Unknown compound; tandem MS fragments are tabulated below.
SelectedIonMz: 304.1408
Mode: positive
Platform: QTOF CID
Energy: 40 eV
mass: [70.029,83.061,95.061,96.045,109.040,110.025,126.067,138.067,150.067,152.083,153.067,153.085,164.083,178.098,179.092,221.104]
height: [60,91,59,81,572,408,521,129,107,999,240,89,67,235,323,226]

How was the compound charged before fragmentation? [M+H]+. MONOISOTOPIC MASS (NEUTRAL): 303.1331. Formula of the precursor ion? C14H18N5O3+. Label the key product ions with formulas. 152.083 C7H10N3O+, 126.067 C5H8N3O+, 109.040 C5H5N2O+. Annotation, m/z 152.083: C7H10N3O+. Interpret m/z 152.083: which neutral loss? C7H8N2O2. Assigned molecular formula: C14H17N5O3. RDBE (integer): 9. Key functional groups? amide, methoxy, aniline nitrogen, piperazine, pyrimidine. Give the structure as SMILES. C1CN(c2nccc(OC)n2)CCN1C(=O)c1cc(C)on1.
